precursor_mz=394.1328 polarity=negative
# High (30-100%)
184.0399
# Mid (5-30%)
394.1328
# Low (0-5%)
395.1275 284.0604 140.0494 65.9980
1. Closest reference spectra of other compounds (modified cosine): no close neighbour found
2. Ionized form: [M-H]-
3. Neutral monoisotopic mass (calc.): 395.1401
4. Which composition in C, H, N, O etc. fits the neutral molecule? C22H22ClN3O2
5. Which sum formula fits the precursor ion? C22H21ClN3O2-
6. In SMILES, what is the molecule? O=C(Cc1cc2ccccc2c(=O)[nH]1)N1CCCN(c2ccccc2Cl)CC1
7. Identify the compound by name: 3-{2-[4-(2-chlorophenyl)-1,4-diazepan-1-yl]-2-oxoethyl}-1,2-dihydroisoquinolin-1-one
8. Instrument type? Bruker timsTOF Pro 2
9. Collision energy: stepped 20/40/60 eV
10. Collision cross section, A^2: 216.2
